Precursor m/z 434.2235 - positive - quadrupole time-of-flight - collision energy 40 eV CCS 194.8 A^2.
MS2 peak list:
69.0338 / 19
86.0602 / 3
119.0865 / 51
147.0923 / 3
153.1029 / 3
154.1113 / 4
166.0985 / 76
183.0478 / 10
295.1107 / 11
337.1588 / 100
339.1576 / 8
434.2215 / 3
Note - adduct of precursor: [M+H]+. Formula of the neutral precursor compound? C21H31N5O3S. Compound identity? 3-(3,5-dimethyl-1H-1,2,4-triazol-1-yl)-1-[4-(2,4,6-trimethylbenzenesulfonyl)piperazin-1-yl]butan-1-one. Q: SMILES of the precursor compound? Cc1cc(C)c(S(=O)(=O)N2CCN(C(=O)CC(C)n3nc(C)nc3C)CC2)c(C)c1.
